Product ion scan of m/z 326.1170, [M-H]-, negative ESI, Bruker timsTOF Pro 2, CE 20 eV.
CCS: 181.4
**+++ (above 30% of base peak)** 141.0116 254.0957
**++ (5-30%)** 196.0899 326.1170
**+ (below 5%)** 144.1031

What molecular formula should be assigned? C16H22ClNO4. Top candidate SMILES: Cc1c(Cl)cccc1OCC(=O)N(CCC(=O)O)CC(C)C.
